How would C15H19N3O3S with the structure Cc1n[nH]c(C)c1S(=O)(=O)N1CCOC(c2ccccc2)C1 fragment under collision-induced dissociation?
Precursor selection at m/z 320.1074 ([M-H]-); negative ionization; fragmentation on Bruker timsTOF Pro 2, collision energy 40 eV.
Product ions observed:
158.015 (100, C5H6N2O2S-), 94.053 (88, C5H6N2-), 110.048 (28), 320.107 (20, C15H18N3O3S-)
